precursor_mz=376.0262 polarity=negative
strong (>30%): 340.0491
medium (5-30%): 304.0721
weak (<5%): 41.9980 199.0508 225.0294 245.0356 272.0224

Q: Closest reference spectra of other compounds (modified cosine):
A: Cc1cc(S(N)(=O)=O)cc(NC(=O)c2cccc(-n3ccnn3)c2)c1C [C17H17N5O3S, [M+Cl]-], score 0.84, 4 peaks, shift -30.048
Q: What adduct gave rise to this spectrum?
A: [M+Cl]-
Q: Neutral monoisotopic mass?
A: 341.0567
Q: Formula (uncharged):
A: C17H12ClN3O3
Q: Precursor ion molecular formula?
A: C17H12Cl2N3O3-
Q: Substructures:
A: amide, benzene ring, pyridine, furan, aryl chloride
Q: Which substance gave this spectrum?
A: N-[3-chloro-4-(2-furoylamino)phenyl]nicotinamide
Q: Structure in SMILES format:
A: O=C(Nc1ccc(NC(=O)c2ccco2)c(Cl)c1)c1cccnc1
Q: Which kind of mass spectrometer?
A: Orbitrap ID-X, MSn scans merged into one pseudo-MS2
Q: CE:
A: NCE 15/20/40/60 merged
